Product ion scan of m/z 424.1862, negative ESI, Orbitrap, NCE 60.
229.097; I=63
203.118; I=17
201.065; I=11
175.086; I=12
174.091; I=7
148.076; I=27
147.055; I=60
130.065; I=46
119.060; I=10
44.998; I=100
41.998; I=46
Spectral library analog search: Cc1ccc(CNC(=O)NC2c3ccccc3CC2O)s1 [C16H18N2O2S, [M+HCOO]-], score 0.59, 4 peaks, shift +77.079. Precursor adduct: [M+HCOO]-. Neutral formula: C22H25N3O3. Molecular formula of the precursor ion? C23H26N3O5-. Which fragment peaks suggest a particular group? 41.998 = cyanate. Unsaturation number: 12. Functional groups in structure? amide; alcohol; urea; benzene ring. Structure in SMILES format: O=C(NCc1cccc(NC(=O)C2CCC2)c1)NC1c2ccccc2CC1O. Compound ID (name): N-[3-({[(2-hydroxy-2,3-dihydro-1H-inden-1-yl)carbamoyl]amino}methyl)phenyl]cyclobutanecarboxamide.
